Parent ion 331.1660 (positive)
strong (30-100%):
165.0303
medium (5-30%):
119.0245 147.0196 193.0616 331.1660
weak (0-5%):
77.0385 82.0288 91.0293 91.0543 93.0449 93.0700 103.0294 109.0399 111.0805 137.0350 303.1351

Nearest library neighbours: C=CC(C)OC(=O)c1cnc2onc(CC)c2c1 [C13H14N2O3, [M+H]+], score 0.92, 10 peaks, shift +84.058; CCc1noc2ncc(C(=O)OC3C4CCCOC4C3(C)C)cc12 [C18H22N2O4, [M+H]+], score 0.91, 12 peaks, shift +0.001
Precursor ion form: [M+H]+
Molecule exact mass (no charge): 330.1580
Suggest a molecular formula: C18H22N2O4
State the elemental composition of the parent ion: C18H23N2O4+
Proposed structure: CCOC1CC(OC(=O)c2cnc3onc(CC)c3c2)C12CCC2
Instrument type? Bruker timsTOF Pro 2
Energy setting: stepped 20/40/60 eV
Collision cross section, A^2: 186.8
